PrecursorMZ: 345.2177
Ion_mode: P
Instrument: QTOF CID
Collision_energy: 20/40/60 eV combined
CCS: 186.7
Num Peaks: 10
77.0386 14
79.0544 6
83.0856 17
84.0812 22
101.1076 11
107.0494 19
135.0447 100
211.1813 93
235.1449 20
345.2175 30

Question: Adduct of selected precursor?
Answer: [M+H]+
Question: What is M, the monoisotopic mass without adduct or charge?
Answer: 344.2100
Question: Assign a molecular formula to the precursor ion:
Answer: C20H29N2O3+
Question: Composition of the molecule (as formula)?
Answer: C20H28N2O3
Question: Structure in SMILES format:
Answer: Cc1ccc(O)c(C(=O)N2CCC(NC(=O)C3CCCCC3)CC2)c1
Question: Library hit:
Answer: N-[1-(2-hydroxy-5-methylbenzoyl)piperidin-4-yl]cyclohexanecarboxamide
